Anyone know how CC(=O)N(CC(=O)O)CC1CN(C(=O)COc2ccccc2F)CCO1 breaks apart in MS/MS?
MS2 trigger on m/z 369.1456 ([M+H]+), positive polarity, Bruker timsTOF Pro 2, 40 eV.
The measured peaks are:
ms2:
  - [68.050, 15]
  - [82.065, 13]
  - [84.081, 17]
  - [85.052, 23]
  - [86.060, 24]
  - [88.039, 17]
  - [100.076, 32]
  - [112.076, 53]
  - [114.055, 100]
  - [125.040, 43]
  - [127.063, 18]
  - [196.077, 41]
  - [197.061, 22]
  - [238.088, 62]
  - [281.130, 34]
  - [327.135, 20]
